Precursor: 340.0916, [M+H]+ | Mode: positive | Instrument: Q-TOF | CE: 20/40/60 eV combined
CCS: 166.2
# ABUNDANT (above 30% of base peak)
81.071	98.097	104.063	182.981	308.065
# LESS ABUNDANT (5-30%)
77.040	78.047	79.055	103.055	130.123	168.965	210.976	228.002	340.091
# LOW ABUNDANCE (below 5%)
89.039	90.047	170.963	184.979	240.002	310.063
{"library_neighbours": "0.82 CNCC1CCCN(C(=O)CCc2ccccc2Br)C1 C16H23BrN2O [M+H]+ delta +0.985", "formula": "C16H22BrNO2", "smiles": "COCC1(CNC(=O)CCc2ccccc2Br)CCC1"}
